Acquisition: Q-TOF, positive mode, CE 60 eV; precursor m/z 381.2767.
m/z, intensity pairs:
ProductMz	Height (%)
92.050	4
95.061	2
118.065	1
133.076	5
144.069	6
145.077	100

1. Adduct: [M+H]+
2. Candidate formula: C22H32N6
3. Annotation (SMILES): CCN1CCCC(CN(C)Cc2cnc3c(C)cccn23)C1c1cnn(C)c1
